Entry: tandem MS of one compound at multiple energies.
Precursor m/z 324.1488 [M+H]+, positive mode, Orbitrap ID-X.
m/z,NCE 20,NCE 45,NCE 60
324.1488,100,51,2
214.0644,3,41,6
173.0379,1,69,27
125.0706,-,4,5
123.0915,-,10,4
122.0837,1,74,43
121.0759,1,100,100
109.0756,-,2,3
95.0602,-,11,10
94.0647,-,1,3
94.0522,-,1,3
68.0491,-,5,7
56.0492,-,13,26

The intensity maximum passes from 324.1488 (C14H22N5O2S+) at low energy to 121.0759 (C7H9N2+) at high energy.
Question: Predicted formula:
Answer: C14H21N5O2S
Question: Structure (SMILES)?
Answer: O=S(=O)(c1c(C)nn(C)c1C)N1CC(Cn2cc(C)cn2)C1
